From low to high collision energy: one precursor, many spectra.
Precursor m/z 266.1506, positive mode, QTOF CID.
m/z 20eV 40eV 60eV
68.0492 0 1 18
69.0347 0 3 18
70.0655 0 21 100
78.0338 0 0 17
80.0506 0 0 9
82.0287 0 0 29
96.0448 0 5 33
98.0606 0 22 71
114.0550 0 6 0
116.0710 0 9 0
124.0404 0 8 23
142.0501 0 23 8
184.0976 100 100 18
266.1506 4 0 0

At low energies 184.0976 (C9H14NO3+) dominates the spectrum; 70.0655 (C4H8N+) does so at high energies.
adduct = [M+H]+
fragments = 184.0976 C9H14NO3+, 142.0501 C6H8NO3+, 124.0404 C6H6NO2+, 98.0606 C5H8NO+, 96.0448 C5H6NO+, 82.0287 C4H4NO+, 78.0338 C5H4N+, 70.0655 C4H8N+
formula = C13H19N3O3
smiles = Cc1nccn1CCCC(=O)N1CCC(C(=O)O)C1
